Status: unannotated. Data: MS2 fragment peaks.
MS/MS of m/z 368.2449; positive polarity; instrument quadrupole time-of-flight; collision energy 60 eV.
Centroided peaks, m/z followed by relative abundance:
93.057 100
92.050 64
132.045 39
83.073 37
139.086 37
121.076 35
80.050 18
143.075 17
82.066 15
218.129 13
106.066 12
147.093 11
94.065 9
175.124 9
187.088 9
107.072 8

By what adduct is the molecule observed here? [M+H]+. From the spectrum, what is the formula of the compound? C21H29N5O. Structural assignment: CN(C)Cc1cccc(NC(=O)NC2CCN(Cc3ccccn3)CC2)c1.
